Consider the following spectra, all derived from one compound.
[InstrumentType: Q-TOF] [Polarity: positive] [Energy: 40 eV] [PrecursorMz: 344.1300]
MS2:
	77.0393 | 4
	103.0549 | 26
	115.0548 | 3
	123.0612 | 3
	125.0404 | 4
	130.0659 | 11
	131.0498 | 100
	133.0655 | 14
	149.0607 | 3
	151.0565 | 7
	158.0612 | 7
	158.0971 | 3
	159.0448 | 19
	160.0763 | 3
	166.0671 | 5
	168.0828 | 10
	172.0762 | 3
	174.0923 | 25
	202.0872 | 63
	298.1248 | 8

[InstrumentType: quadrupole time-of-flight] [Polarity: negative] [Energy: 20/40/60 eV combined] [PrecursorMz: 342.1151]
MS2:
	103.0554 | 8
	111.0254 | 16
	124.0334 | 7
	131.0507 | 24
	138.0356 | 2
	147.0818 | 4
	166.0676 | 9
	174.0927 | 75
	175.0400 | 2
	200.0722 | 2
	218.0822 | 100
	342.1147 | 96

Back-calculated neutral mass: 343.1227 from 344.1300 as [M+H]+, 343.1224 from 342.1151 as [M-H]-.
Which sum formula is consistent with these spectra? C19H18FNO4
Formula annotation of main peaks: from the [M+H]+ precursor, 298.1248 C18H17FNO2+, 168.0828 C9H11FNO+, 166.0671 C9H9FNO+, 151.0565 C9H8FO+, 125.0404 C7H6FO+
Connectivity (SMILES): O=C(O)c1ccccc1CCC(=O)N1CCOc2ccc(F)cc2C1
